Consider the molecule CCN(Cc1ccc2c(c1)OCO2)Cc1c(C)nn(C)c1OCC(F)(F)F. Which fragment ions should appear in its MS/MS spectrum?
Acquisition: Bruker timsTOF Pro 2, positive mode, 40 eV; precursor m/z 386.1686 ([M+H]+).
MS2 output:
mz: 123.056,124.064,207.075
RA: 5,26,100
ion: C6H7N2O+,C6H8N2O+,C8H10F3N2O+
